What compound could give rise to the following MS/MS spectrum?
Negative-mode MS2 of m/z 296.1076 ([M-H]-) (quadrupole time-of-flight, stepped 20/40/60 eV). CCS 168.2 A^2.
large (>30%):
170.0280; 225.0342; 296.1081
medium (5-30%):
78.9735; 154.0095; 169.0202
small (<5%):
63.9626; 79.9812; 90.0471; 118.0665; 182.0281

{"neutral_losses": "C4H9N (pyrrolidine) to 225.0342", "formula": "C13H19N3O3S", "name": "N-[2-(4-sulfamoylphenyl)ethyl]pyrrolidine-1-carboxamide", "smiles": "NS(=O)(=O)c1ccc(CCNC(=O)N2CCCC2)cc1"}
